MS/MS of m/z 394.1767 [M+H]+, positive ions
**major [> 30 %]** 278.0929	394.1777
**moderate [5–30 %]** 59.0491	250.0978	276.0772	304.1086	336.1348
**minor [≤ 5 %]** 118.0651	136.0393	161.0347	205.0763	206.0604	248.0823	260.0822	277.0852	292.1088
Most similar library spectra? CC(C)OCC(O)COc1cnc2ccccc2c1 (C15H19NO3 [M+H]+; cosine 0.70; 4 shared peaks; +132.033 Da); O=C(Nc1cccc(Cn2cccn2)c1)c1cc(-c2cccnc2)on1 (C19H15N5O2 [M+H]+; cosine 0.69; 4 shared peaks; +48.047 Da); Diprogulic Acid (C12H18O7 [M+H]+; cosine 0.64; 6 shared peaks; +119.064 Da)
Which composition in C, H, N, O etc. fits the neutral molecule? C22H23N3O4
From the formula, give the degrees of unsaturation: 13
Contained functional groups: methoxy, aniline nitrogen, benzene ring, pyrimidine, alkyne
Compound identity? Erlotinib
Propose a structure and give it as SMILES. C#Cc1cccc(Nc2ncnc3cc(OCCOC)c(OCCOC)cc23)c1
MS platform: Orbitrap ID-X
Which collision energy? stepped or merged NCE 20/45/60
